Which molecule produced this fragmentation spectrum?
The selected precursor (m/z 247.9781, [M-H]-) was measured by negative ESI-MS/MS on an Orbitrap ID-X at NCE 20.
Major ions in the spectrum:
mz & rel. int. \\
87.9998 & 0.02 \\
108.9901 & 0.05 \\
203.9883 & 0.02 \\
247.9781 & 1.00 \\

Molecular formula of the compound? C6HF6NO3. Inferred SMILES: FC(F)(F)c1noc(C(F)(F)F)c1C(=O)O.
